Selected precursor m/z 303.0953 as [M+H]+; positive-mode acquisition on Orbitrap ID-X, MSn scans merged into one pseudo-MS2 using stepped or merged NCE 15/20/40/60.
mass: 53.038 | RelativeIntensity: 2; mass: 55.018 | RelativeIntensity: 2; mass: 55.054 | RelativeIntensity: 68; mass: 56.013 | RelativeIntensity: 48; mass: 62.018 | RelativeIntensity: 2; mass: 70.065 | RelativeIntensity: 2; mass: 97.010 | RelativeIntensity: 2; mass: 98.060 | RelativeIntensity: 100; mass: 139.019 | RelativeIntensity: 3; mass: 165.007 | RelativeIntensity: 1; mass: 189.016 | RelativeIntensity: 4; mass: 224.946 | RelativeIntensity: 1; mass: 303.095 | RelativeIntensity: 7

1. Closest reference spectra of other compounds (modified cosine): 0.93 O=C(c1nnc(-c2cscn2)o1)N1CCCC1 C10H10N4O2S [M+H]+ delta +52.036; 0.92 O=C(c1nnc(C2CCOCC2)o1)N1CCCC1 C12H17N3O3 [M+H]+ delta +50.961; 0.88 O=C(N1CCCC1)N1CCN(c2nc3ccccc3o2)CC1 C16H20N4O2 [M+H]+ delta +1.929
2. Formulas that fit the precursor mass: C13H13F3N2O3 (+0.7 ppm), C8H14ClF3N6O (+3.5 ppm), C8H17ClF2N6S (-3.9 ppm), C10H20ClFN2O3S (+4.3 ppm); 29 CHNOPSFCl formulas within 5 ppm
3. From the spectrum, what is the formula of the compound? C13H13F3N2O3
4. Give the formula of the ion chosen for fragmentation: C13H14F3N2O3+
5. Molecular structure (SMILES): C(=O)(NC1(C(F)(F)F)Oc2ccccc2O1)N1CCCC1
